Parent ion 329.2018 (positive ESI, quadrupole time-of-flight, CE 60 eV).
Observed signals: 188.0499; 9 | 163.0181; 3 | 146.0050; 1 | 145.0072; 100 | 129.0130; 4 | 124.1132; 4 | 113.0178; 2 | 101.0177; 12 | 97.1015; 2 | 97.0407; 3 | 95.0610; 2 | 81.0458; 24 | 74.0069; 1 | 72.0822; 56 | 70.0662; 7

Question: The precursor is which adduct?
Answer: [M+H]+
Question: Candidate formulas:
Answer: C10H23F3N8O (-0.5 ppm), C15H28N4O2S (+3.7 ppm), C11H28N4O7 (-3.9 ppm), C18H30FO2P (-6.8 ppm), C14H27F3N2O3 (-8.7 ppm); 23 CHNOPSFCl formulas within 10 ppm
Question: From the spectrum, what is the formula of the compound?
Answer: C15H28N4O2S
Question: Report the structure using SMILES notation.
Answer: CN(C)CCN(CC1CCCCC1)S(=O)(=O)c1cn(C)cn1
Question: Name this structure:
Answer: N-(cyclohexylmethyl)-N-[2-(dimethylamino)ethyl]-1-methyl-1H-imidazole-4-sulfonamide
